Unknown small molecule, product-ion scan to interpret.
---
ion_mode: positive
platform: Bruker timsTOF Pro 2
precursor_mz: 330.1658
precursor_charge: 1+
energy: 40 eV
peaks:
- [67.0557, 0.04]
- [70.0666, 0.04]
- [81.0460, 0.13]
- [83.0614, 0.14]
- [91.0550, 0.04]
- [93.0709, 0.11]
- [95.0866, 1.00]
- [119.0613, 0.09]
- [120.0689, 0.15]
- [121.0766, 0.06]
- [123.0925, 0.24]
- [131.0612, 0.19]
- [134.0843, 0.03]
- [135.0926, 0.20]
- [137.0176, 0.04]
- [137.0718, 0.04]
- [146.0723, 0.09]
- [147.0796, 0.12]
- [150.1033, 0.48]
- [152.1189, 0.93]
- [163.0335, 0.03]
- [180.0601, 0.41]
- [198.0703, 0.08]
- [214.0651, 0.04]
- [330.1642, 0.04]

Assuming [M+H]+, subtracting the adduct gives 330.1658 - 1.0073 = 329.1585 Da for the neutral.
formula_candidates=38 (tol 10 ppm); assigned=C15H24FN3O2S; error=+3.6 ppm; rdbe=5
Proposed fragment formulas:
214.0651 C8H12N3O2S+, loss of C7H13F
134.0843 C8H10N2+, loss of C7H15FNO2S
121.0766 C7H9N2+, loss of C8H16FNO2S
95.0866 C7H11+, loss of C8H14FN3O2S
83.0614 C4H7N2+, loss of C11H18FNO2S
70.0666 C4H8N+, loss of C11H17FN2O2S
67.0557 C5H7+, loss of C10H18FN3O2S
Identified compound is rac-1-{[(1R,2R)-2-(fluoromethyl)cyclopentyl]methanesulfonyl}-3-(1H-pyrazol-5-yl)piperidine; C15H24FN3O2S; O=S(=O)(CC1CCCC1CF)N1CCCC(c2ccn[nH]2)C1
Isomers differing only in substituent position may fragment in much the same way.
